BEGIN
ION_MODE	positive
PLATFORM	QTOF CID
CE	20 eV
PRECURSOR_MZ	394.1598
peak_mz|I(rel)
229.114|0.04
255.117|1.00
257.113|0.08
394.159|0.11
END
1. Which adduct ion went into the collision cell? [M+H]+
2. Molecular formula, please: C19H24FN3O3S
3. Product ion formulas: 229.114 C14H14FN2+
4. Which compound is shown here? 2-{[3-(diethylsulfamoyl)-4-methylphenyl]amino}-N-(2-fluorophenyl)acetamide
5. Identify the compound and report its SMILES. CCN(CC)S(=O)(=O)c1cc(NCC(=O)Nc2ccccc2F)ccc1C
